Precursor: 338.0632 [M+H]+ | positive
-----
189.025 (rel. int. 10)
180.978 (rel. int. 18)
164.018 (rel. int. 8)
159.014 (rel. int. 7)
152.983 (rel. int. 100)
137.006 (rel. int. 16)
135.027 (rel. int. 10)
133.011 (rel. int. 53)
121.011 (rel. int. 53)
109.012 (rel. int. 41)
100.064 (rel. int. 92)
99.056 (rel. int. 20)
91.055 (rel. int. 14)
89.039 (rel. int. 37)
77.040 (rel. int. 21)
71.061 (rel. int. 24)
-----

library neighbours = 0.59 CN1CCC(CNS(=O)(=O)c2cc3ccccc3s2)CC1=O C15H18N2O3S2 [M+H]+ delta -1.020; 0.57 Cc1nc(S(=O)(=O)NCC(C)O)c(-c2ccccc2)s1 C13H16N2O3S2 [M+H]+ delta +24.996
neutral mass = 337.0555
candidate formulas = C14H15N3O3S2 (+1.3 ppm), C8H12ClF4N5O3 (-1.7 ppm), C9H10F3N7O2S (-2.8 ppm), C19H12FNO2S (-4.0 ppm), C13H11F4NO5 (-4.2 ppm); 95 CHNOPSFCl formulas within 10 ppm
formula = C14H15N3O3S2
smiles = Cc1nc(S(=O)(=O)N2CCNC(=O)C2)c(-c2ccccc2)s1
instrument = Bruker timsTOF Pro 2
collision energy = 60 eV
ccs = 166.6
